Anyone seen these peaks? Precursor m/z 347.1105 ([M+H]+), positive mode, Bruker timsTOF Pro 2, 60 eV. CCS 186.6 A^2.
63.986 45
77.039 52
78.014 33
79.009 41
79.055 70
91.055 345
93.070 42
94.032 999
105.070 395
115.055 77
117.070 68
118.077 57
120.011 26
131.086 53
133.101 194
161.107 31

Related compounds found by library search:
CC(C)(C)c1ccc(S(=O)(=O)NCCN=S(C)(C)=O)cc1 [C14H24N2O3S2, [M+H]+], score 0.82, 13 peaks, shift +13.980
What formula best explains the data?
C14H22N2O4S2
Can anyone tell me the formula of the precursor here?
C14H23N2O4S2+
Translate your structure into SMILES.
CC(C)(C)c1ccc(S(=O)(=O)NCC(=O)N=S(C)(C)=O)cc1
What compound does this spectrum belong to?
2-(4-tert-butylbenzenesulfonamido)-N-[dimethyl(oxo)-lambda6-sulfanylidene]acetamide
